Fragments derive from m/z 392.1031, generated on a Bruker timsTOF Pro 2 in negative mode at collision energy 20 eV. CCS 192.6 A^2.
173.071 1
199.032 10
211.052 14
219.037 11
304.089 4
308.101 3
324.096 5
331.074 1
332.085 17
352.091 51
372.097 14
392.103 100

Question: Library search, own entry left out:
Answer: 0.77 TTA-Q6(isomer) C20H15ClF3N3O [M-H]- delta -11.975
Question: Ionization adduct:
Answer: [M-H]-
Question: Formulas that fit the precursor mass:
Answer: C19H15F4N3O2 (+0.9 ppm), C21H19ClF3NO (-0.9 ppm), C14H24N3O6PS (-5.0 ppm), C19H15N5O5 (+7.8 ppm), C16H26Cl2N3O2P (-9.1 ppm); 149 CHNOPSFCl formulas within 10 ppm
Question: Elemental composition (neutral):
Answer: C19H15F4N3O2
Question: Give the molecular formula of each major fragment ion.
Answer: 372.097 C19H13F3N3O2-; 352.091 C19H12F2N3O2-; 332.085 C19H11FN3O2-; 304.089 C18H11FN3O-; 211.052 C12H7N2O2-
Question: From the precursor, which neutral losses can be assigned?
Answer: FH (hydrogen fluoride) to 372.097
Question: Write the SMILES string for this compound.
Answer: Cc1ccc(-n2[nH]c(C(=O)NC(c3ccc(F)cc3)C(F)(F)F)cc2=O)cc1
